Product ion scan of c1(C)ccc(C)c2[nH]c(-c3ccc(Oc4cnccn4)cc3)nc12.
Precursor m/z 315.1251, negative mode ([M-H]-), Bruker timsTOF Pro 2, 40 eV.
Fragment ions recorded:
208.100:11 "C14H12N2-" / 235.088:3 "C15H11N2O-" / 236.097:100 "C15H12N2O-" / 246.103:11 / 260.119:7 / 287.129:20 "C18H15N4-" / 315.125:19 "C19H15N4O-"
Collision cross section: 193.6
